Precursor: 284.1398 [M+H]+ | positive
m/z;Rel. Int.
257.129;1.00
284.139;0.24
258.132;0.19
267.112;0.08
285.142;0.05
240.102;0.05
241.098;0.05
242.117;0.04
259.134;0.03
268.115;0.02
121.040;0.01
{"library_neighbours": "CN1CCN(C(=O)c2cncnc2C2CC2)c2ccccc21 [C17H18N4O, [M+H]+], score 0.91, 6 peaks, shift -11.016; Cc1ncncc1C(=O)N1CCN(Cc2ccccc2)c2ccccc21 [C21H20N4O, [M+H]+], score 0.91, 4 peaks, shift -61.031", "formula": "C16H17N3O2", "precursor_ion": "C16H18N3O2+", "fragments": "267.112 C16H15N2O2+", "neutral_losses": "H3N (ammonia) to 267.112", "smiles": "Cc1ncncc1C(=O)N1CC(C)(C)Oc2ccccc21", "instrument": "Bruker timsTOF Pro 2", "collision_energy": "20 eV", "ccs": "166.4"}
